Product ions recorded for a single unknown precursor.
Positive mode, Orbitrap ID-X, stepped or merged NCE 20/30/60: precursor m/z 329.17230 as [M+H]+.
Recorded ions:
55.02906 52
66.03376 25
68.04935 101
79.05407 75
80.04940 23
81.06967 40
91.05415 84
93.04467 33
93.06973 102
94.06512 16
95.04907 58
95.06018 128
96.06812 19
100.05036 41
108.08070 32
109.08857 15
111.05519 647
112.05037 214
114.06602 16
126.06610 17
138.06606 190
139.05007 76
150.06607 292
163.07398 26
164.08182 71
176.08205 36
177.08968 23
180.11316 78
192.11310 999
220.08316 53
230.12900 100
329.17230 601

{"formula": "C16H20N6O2", "smiles": "Cc1ccnc(C(=O)N2CCC(C3CC3)C2c2n[nH]c(=O)n2C)n1", "name": "3-[3-cyclopropyl-1-(4-methylpyrimidine-2-carbonyl)pyrrolidin-2-yl]-4-methyl-4,5-dihydro-1H-1,2,4-triazol-5-one"}
